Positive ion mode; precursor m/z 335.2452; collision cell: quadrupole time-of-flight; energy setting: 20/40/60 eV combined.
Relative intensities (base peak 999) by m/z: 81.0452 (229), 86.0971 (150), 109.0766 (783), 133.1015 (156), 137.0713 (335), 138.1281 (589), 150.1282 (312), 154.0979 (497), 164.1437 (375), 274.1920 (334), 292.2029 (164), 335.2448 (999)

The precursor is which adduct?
[M+H]+
Q: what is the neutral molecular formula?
C18H30N4O2
Which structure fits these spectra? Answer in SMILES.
CCn1ccc(CC(=O)NC2CC3(CC2O)CN(C)C3C(C)C)n1
